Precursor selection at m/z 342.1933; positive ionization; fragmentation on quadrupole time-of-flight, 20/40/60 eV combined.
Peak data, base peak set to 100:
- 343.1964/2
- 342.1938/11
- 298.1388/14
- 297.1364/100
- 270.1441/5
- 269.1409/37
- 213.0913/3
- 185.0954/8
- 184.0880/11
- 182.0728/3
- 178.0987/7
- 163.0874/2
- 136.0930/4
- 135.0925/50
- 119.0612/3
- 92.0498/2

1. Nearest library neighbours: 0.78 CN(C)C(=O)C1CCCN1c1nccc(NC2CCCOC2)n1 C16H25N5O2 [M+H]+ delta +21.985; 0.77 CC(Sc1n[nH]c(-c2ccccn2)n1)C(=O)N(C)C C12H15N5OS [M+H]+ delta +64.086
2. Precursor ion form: [M+H]+
3. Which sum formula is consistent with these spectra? C18H23N5O2
4. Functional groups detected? amide, tertiary amine, pyridine, morpholine
5. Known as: 2-(dimethylamino)-N-[5-(morpholin-4-yl)pyridin-2-yl]-2-(pyridin-3-yl)acetamide
6. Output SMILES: CN(C)C(C(=O)Nc1ccc(N2CCOCC2)cn1)c1cccnc1
